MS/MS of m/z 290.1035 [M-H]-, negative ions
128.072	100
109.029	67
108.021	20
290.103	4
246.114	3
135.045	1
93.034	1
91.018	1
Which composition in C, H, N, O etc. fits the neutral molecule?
C15H17NO5
Exercise: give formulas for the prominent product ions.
246.114 C14H16NO3-; 128.072 C6H10NO2-; 109.029 C6H5O2-; 108.021 C6H4O2-
Which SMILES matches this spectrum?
O=C(O)C1CCCCN1C(=O)C1COc2ccccc2O1
Instrument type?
Bruker timsTOF Pro 2
Energy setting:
20/40/60 eV combined
CCS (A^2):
235.5
